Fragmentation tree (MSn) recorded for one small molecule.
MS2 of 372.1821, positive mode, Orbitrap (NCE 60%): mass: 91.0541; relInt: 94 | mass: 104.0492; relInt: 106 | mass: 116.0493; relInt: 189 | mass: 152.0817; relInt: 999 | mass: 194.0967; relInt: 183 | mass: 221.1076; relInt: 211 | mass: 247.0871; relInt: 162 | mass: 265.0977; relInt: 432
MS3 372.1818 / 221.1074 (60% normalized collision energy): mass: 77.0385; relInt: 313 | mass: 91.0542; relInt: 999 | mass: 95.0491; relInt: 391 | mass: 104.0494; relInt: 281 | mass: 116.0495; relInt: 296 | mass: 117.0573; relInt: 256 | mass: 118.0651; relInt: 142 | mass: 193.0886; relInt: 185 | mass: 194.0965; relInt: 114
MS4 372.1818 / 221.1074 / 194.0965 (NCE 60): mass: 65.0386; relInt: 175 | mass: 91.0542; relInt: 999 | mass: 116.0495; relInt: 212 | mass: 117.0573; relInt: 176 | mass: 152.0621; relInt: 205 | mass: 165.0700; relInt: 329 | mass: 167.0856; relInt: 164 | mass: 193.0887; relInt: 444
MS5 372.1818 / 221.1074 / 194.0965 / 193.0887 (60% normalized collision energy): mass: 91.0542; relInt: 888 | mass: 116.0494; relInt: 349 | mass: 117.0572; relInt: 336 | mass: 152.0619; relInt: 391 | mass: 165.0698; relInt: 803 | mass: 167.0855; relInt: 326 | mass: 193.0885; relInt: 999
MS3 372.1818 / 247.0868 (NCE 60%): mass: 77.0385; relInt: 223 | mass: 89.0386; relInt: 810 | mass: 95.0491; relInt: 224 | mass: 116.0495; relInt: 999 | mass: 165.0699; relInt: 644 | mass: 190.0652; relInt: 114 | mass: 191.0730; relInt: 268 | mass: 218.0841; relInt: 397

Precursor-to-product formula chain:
C22H22N5O+, minus C7H9N3O gives C15H13N2+, minus CHN gives C14H12N+, minus H gives C14H11N+
C22H22N5O+, minus C6H11N3 gives C16H11N2O+
What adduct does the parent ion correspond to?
[M+H]+
Determine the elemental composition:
C22H21N5O
Write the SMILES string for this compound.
CCc1ncn(C)c1NC(=O)c1cc(-c2ccccc2)n(-c2ccccc2)n1
